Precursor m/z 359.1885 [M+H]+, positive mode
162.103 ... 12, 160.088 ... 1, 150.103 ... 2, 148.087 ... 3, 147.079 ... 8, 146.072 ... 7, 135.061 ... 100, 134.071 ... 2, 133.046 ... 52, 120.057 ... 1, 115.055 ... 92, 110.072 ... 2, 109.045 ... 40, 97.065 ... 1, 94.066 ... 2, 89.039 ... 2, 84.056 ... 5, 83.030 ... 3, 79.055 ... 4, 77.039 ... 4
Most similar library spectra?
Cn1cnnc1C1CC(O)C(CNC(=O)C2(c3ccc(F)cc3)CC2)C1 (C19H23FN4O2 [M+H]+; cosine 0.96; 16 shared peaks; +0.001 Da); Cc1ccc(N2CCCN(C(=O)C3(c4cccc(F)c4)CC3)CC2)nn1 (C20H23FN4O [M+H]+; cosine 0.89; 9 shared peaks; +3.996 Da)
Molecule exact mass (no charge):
358.1805
Elemental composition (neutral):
C19H23FN4O2
Fragmentation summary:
147.079 C10H11O+, 135.061 C9H8F+, 133.046 C9H6F+, 115.055 C9H7+, 109.045 C7H6F+
Marker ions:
109.045 = fluorobenzyl
Can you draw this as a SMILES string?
Cn1cnnc1C1CC(O)C(CNC(=O)C2(c3cccc(F)c3)CC2)C1
Instrument:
Bruker timsTOF Pro 2
Which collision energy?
60 eV
Collision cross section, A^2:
187.5
